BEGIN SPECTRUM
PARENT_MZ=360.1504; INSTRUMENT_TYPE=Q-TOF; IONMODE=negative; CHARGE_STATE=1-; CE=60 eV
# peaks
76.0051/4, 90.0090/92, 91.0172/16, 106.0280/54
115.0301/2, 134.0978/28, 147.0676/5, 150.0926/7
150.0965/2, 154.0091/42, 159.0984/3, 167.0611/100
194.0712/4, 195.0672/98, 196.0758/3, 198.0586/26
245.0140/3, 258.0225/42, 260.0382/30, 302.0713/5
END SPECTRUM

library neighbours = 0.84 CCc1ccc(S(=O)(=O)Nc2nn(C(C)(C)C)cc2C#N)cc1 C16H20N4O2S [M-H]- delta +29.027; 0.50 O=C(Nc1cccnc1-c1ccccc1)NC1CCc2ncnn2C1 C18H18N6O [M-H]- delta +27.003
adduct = [M-H]-
neutral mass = 361.1572
candidate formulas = C13H26ClF2N3O4 (-0.9 ppm), C17H23N5O2S (+1.2 ppm), C12H21ClFN9O (+9.7 ppm); 67 CHNOPSFCl formulas within 10 ppm
formula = C17H23N5O2S
fragments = 260.0382 C11H8N4O2S-, 258.0225 C11H6N4O2S-, 198.0586 C9H12NO2S-, 134.0978 C9H12N-, 90.0090 C4N3-
rdbe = 9
groups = tertiary amine; nitrile; sulfonamide; benzene ring; pyrazole
smiles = CN(C)Cc1ccc(S(=O)(=O)Nc2nn(C(C)(C)C)cc2C#N)cc1
